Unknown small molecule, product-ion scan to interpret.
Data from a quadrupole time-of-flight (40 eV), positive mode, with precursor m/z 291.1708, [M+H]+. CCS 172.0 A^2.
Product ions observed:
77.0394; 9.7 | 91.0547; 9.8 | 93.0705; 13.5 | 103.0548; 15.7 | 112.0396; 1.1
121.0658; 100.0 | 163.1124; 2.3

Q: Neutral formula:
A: C16H22N2O3
Q: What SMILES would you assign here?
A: CC(C)Oc1ccc(CCNC(=O)C2CCNC2=O)cc1
